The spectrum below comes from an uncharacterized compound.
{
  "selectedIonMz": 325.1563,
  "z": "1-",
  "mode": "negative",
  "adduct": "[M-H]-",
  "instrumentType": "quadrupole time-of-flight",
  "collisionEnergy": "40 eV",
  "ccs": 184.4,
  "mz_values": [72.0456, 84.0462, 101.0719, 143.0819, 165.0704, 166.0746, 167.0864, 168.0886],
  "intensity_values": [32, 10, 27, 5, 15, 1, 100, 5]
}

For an [M-H]- ion, the uncharged species has mass 325.1563 + 1.0073 = 326.1636 Da.
formula_candidates=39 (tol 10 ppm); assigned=C19H22N2O3; error=+1.6 ppm; rdbe=10
Formulas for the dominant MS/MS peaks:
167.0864 C13H11-, loss of C6H10N2O3
165.0704 C13H9-, loss of C6H12N2O3
143.0819 C6H11N2O2-, loss of C13H10O
101.0719 C4H9N2O-, loss of C15H12O2
84.0462 C4H6NO-, loss of C15H15NO2
72.0456 C3H6NO-, loss of C16H15NO2
Portions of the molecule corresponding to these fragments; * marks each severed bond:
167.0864 *C(c1ccccc1)c1ccccc1
165.0704 *C(c1ccccc1)c1ccccc1
143.0819 *CC(=O)NCCC(=O)NC
101.0719 *NCCC(=O)NC
Correct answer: CNC(=O)CCNC(=O)COC(c1ccccc1)c1ccccc1 with formula C19H22N2O3
